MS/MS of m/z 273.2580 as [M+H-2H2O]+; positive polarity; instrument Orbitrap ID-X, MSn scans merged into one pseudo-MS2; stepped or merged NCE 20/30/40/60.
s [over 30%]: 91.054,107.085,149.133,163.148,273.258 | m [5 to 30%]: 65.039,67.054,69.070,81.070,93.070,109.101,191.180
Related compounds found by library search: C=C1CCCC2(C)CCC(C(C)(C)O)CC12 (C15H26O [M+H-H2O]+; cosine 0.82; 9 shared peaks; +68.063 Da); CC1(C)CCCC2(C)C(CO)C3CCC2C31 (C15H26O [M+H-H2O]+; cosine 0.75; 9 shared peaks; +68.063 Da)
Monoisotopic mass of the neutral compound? 308.2715
Neutral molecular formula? C20H36O2
Annotate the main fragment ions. 191.180 C14H23+; 163.148 C12H19+; 149.133 C11H17+; 109.101 C8H13+; 107.085 C8H11+; 93.070 C7H9+; 91.054 C7H7+; 69.070 C5H9+
Any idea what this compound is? Sclareol
Annotated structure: C=CC(C)(O)CCC1C(C)(O)CCC2C(C)(C)CCCC21C
